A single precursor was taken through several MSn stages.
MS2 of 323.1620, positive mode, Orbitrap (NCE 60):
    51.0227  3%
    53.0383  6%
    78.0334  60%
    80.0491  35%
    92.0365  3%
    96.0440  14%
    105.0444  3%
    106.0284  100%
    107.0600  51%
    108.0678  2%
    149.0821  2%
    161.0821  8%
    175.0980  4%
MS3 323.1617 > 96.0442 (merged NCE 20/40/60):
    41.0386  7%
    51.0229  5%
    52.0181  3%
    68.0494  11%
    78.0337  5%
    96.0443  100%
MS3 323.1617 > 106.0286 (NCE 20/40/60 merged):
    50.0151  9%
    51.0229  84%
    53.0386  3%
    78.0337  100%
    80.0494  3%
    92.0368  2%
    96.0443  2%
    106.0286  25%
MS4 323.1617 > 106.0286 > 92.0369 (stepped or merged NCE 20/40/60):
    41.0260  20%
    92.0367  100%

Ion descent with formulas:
C17H19N6O+ -(C12H13N5)-> C5H6NO+
C17H19N6O+ -(C11H15N5)-> C6H4NO+
- Which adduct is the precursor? [M+H]+
- Which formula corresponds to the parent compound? C17H18N6O
- What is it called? 1-{5-METHYL-[1,2,4]TRIAZOLO[4,3-A]PYRIDIN-3-YL}-4-(PYRIDINE-3-CARBONYL)PIPERAZINE
- Structural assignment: Cc1cccc2nnc(N3CCN(C(=O)c4cccnc4)CC3)n12
